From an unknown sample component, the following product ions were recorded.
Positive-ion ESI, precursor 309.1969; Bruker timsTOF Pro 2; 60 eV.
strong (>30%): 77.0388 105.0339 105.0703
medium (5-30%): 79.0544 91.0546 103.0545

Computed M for [M+H]+: 309.1969 - 1.0073 = 308.1896
16 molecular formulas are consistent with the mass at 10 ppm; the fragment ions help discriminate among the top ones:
C17H25FN2O2 -1.2 ppm, 100%
C20H24N2O +2.5 ppm, 100%
C18H29O2P -2.9 ppm, 100%
C19H29ClO -3.5 ppm, 100%
C13H21FN8 +7.5 ppm, 100%
Tie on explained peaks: C20H24N2O vs C18H29O2P. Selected C20H24N2O at +2.5 ppm, RDBE 10.
Subformula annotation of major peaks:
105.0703 C8H9+, loss of C12H16N2O
105.0339 C7H5O+, loss of C13H20N2; benzoyl
103.0545 C8H7+, loss of C12H18N2O
91.0546 C7H7+, loss of C13H18N2O; benzyl/tropylium
79.0544 C6H7+, loss of C14H18N2O
77.0388 C6H5+, loss of C14H20N2O; phenyl
Observed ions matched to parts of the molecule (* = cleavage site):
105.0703 *CCc1ccccc1
105.0339 *C(=O)c1ccccc1
103.0545 *CCc1ccccc1
91.0546 *Cc1ccccc1
Confirmed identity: N-{[1-(2-phenylethyl)pyrrolidin-3-yl]methyl}benzamide, C20H24N2O, c1ccccc1C(=O)NCC1CCN(CCc2ccccc2)C1
